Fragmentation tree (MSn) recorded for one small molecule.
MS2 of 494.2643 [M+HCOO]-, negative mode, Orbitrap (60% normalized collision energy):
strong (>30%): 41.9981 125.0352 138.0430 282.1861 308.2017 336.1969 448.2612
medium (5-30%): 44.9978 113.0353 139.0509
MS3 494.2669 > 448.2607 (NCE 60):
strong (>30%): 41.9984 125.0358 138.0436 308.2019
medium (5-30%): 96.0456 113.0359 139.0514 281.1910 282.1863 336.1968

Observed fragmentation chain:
C28H36N3O5- -(CH2O2)-> C27H34N3O3-
Question: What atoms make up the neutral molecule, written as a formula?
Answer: C27H35N3O3
Question: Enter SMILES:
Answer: Cc1ccc(C23CC4CC(CC(C(=O)N5CCC6(CC5)NC(=O)N(C)C6=O)(C4)C2)C3)cc1C
